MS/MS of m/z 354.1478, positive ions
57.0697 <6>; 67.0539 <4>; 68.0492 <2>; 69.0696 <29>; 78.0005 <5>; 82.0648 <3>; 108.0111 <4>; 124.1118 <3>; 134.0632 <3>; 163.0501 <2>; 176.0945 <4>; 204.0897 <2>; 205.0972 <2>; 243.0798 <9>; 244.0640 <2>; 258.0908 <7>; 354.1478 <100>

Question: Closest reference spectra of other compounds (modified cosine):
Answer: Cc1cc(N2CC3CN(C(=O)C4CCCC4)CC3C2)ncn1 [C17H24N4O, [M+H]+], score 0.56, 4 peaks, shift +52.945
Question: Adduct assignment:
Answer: [M+H]+
Question: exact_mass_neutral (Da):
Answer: 353.1409
Question: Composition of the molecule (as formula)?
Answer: C16H23N3O4S
Question: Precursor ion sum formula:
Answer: C16H24N3O4S+
Question: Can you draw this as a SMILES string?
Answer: CCCCN(C)S(=O)(=O)c1cc(-c2nnc(C3CCCC3)o2)co1
Question: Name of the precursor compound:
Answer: N-butyl-4-(5-cyclopentyl-1,3,4-oxadiazol-2-yl)-N-methylfuran-2-sulfonamide
Question: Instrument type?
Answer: Orbitrap ID-X
Question: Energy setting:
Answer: stepped or merged NCE 20/45/60
